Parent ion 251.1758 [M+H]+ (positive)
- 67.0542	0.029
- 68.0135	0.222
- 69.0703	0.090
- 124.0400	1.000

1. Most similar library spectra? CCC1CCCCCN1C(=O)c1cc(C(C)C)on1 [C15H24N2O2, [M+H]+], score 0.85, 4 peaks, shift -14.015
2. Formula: C14H22N2O2
3. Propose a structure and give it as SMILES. CCc1ocnc1C(=O)NC1CCCC(C)CC1
4. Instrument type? Bruker timsTOF Pro 2
5. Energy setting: 60 eV
6. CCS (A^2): 159.8
